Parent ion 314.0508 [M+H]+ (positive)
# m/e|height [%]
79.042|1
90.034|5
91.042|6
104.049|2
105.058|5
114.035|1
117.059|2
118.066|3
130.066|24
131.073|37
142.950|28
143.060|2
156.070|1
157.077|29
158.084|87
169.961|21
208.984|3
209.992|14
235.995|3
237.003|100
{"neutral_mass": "313.0426", "formula": "C12H16BrN3O2", "precursor_ion": "C12H17BrN3O2+", "fragments": "237.003 C10H10BrN2+; 209.992 C9H9BrN+; 169.961 C6H5BrN+; 158.084 C10H10N2+; 157.077 C10H9N2+", "groups": "amide, methoxy, pyridine, pyrrolidine, aryl bromide", "smiles": "O(C)C1CC(C(N)=O)N(c2ccc(Br)c(C)n2)C1", "instrument": "Bruker timsTOF Pro 2", "collision_energy": "60 eV", "ccs": "158.0"}
